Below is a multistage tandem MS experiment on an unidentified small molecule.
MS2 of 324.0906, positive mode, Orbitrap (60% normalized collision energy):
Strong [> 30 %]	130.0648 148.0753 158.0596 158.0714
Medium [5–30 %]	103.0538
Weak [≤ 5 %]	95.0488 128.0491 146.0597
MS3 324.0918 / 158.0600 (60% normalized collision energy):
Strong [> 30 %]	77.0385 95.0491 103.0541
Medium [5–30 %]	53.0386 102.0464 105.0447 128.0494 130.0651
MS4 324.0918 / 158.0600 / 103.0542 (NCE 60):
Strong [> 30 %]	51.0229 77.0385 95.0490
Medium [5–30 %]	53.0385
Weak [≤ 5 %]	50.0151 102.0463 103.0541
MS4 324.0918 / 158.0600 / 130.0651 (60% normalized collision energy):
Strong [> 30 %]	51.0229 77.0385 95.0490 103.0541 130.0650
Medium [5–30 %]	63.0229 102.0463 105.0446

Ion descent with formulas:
C16H14N5OS+, minus C6H6N4S gives C10H8NO+, minus C2HNO gives C8H7+
C16H14N5OS+, minus C6H6N4S gives C10H8NO+, minus CO gives C9H8N+
Q: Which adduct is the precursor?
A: [M+H]+
Q: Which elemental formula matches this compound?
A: C16H13N5OS
Q: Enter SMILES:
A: Cn1ccc2c(C(=O)Nc3cn[nH]c3-c3nccs3)cccc21
